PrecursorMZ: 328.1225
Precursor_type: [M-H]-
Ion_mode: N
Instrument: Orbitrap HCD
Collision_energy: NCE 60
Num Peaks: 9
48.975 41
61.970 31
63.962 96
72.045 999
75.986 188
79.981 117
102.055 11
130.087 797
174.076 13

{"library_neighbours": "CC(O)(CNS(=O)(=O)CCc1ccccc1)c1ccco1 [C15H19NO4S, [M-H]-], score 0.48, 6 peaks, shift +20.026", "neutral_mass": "329.1297", "formula": "C15H23NO5S", "precursor_ion": "C15H22NO5S-", "fragments": "79.981 H2NO2S-; 75.986 CH2NOS-; 72.045 C3H6NO-", "smiles": "COc1ccc(CCS(=O)(=O)NCC2(O)CCOCC2)cc1"}
